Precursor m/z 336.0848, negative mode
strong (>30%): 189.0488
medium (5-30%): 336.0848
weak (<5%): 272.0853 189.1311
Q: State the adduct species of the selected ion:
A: [M-H]-
Q: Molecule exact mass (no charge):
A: 337.0919
Q: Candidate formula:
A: C15H19N3O2S2
Q: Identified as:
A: 3-(1-methanesulfinylpropan-2-yl)-1-[5-(2-methylphenyl)-1,3-thiazol-2-yl]urea
Q: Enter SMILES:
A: Cc1ccccc1-c1cnc(NC(=O)NC(C)CS(C)=O)s1
Q: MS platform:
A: Bruker timsTOF Pro 2
Q: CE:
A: 20 eV
Q: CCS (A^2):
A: 185.2
